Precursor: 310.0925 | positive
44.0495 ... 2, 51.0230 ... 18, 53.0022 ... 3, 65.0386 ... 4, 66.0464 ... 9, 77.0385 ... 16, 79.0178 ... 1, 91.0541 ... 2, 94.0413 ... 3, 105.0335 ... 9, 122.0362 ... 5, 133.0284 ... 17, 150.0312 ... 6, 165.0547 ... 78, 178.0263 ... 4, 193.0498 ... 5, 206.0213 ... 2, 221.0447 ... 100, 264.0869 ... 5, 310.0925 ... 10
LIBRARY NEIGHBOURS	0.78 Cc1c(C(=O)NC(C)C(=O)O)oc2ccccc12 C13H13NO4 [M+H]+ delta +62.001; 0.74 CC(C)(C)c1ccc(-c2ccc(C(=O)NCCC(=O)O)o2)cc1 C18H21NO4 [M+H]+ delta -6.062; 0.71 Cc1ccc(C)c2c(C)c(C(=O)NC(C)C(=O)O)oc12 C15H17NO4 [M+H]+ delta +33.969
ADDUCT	[M+H]+
FORMULA	C14H15NO7
NEUTRAL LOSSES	CH2O2 (formic acid (or H2O + CO)) to 264.0869
DIAGNOSTIC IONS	77.0385 = phenyl
CLASS	Benzopyrans / 1-benzopyrans
SMILES	COc1c(O)c(C)cc2oc(NC(C)C(=O)O)c(O)c(=O)c12
INSTRUMENT	Orbitrap ID-X, MSn scans merged into one pseudo-MS2
COLLISION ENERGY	merged NCE 15/20/40/60
